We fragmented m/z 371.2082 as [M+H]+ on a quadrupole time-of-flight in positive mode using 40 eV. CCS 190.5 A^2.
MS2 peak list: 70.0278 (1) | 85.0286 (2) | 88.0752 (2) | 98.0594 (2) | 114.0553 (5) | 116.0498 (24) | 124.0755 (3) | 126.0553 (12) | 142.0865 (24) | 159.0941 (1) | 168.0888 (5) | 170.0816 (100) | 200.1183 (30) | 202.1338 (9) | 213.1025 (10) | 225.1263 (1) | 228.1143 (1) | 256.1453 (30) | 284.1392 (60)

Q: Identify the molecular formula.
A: C20H26N4O3
Q: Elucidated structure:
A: N#Cc1ccc(CN2CCN(C(=O)CCC(=O)N3CCOCC3)CC2)cc1
Q: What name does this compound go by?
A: 4-({4-[4-(morpholin-4-yl)-4-oxobutanoyl]piperazin-1-yl}methyl)benzonitrile
